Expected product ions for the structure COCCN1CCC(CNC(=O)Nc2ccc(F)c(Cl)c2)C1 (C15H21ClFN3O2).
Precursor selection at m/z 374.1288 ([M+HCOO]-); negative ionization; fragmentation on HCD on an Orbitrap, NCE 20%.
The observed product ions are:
above 30% of base peak: 328.1235 [C15H20ClFN3O2-] 144.0017 [C6H4ClFN-]. 5-30%: 44.9977.
